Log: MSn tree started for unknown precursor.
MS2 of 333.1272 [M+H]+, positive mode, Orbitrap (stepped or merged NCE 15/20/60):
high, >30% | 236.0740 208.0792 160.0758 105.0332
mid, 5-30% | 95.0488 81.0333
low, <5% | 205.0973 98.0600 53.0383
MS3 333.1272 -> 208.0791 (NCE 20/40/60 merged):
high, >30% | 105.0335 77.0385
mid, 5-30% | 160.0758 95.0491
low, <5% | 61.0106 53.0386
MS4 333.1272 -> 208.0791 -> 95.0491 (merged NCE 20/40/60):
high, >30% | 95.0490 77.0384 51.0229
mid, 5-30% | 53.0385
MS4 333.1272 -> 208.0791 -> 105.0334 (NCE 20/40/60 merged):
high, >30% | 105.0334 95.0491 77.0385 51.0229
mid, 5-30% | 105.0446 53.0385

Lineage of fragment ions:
C17H21N2O3S+ -(C6H7NO2)-> C11H14NOS+ -(C4H9NS)-> C7H5O+
Question: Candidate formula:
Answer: C17H20N2O3S
Question: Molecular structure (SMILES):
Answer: CSCCC(NC(=O)c1ccccc1)C(=O)NCc1ccco1
